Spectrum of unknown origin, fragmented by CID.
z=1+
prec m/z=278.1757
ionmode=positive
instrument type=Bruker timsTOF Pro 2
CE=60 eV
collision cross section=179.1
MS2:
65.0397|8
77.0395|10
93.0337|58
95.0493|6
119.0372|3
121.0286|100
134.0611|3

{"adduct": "[M+H]+", "formula": "C16H23NO3", "smiles": "CNC(=O)c1ccc(OC2CC(OC(C)(C)C)C2)cc1"}
